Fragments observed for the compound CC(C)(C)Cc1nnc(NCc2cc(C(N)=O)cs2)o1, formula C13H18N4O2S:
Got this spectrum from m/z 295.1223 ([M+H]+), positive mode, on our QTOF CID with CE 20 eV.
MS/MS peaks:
ProductMz I assignment
113.006 4 C5H5OS+
140.017 100 C6H6NOS+
141.014 11
142.014 5
278.096 31 C13H16N3O2S+
280.094 2
295.123 17 C13H19N4O2S+
